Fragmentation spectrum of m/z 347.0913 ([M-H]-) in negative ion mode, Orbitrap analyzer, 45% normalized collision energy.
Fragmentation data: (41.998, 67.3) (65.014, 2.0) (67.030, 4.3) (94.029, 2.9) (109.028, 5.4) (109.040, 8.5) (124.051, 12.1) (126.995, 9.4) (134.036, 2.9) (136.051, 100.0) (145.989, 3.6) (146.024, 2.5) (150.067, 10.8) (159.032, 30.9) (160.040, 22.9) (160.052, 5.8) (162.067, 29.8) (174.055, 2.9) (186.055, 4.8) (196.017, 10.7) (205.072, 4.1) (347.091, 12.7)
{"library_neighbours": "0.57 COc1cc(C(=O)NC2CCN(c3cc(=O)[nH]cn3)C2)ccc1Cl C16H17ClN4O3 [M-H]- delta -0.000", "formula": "C16H17ClN4O3", "diagnostic_ions": "41.998 = cyanate", "smiles": "C1CN(c2cc(OC)ncn2)CCN1C(=O)c1cc(O)ccc1Cl"}
